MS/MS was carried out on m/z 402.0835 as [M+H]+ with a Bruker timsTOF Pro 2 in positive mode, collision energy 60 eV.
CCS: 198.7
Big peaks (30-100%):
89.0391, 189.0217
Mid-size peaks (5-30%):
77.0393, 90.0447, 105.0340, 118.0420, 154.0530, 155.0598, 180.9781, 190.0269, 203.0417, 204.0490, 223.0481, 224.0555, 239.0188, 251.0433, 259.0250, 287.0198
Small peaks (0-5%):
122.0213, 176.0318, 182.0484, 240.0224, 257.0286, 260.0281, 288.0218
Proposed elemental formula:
C17H15ClF3N3O3
Structure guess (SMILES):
c1cc(C(=O)NCC2(C(=O)O)CC2)ccc1Cn1cc(Cl)c(C(F)(F)F)n1
